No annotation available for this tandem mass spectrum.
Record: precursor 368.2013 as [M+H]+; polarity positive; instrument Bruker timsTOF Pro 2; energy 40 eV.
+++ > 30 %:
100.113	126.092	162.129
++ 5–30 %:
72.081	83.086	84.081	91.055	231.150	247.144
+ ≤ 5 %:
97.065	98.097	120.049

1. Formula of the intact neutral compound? C18H29N3O3S
2. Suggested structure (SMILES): CCN(CC)S(=O)(=O)c1ccc(CNC(=O)N2CCC(C)CC2)cc1
